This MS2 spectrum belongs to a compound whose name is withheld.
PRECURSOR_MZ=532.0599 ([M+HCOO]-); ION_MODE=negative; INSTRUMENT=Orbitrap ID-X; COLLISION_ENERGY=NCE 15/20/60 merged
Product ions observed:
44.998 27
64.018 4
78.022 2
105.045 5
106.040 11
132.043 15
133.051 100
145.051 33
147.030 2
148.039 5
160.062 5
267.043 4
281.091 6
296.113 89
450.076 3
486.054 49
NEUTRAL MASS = 487.0637
PRECURSOR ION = C23H20Cl2N5O4S-
FRAGMENTS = 486.054 C22H18Cl2N5O2S-
NEUTRAL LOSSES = CH2O2 (formic acid from the adduct) to 486.054
FORMULA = C22H19Cl2N5O2S
RDBE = 15
GROUPS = amide; methoxy; thioether; benzene ring; aryl chloride
SMILES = c1(CSc2ccc3nnc(CCNC(=O)c4ccc(OC)cc4)n3n2)ccc(Cl)cc1Cl
